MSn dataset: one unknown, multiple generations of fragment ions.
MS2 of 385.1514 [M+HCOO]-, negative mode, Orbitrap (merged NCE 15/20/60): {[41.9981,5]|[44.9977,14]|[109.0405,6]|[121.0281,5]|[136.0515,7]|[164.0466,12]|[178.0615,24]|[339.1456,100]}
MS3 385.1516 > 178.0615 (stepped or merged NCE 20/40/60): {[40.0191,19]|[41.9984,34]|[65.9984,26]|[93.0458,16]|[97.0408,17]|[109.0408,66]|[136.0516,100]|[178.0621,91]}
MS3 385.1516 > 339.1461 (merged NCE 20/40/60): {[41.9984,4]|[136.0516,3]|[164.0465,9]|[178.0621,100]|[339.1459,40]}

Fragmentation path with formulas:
C19H21N4O5- -(C11H13NO3)-> C8H8N3O2-
C19H21N4O5- -(CH2O2)-> C18H19N4O3-
Formula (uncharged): C18H20N4O3
SMILES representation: Cc1ccc(CCNC(=O)Cn2c(C)nc3onc(C)c3c2=O)cc1
Name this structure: 2-{3,6-DIMETHYL-4-OXO-4H,5H-[1,2]OXAZOLO[5,4-D]PYRIMIDIN-5-YL}-N-[2-(4-METHYLPHENYL)ETHYL]ACETAMIDE
